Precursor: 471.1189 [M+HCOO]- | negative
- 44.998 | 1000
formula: C20H19ClN6O3
rdbe: 14
smiles: Cn1c(=O)c(C(=O)N2CCN(c3ccccn3)CC2)nn(-c2ccc(Cl)cc2)c1=O
instrument: Orbitrap ID-X
collision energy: NCE 20%
